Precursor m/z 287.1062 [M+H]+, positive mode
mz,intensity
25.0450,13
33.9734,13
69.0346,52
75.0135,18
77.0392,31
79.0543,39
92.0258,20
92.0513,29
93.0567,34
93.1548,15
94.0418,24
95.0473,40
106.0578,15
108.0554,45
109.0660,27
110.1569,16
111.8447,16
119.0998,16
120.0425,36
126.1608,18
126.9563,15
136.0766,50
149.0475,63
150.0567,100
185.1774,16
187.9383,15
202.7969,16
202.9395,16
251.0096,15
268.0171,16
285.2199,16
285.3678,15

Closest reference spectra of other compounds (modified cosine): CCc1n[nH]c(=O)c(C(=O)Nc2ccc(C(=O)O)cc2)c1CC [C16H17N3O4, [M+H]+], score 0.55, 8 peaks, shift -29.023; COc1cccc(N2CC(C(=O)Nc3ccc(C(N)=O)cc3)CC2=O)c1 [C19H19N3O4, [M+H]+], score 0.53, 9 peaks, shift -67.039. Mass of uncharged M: 286.0987. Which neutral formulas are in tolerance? C12H18N2O4S (+0.7 ppm), C10H20F2N2OS2 (+1.4 ppm), C12H21ClF2OS (+6.8 ppm), C8H18N2O9 (-8.1 ppm), C14H16F2O4 (-9.6 ppm); 43 CHNOPSFCl formulas within 10 ppm. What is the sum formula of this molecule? C12H18N2O4S. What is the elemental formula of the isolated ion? C12H19N2O4S+. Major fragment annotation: 150.0567 C5H12NO2S+; 149.0475 C8H7NO2+; 136.0766 C8H10NO+; 108.0554 C7H8O+; 79.0543 C6H7+. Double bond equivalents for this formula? 5. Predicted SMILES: CCN(C)S(=O)(=O)N1CCOc2ccc(OC)cc21. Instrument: Bruker timsTOF Pro 2. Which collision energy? 60 eV. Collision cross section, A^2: 232.3.
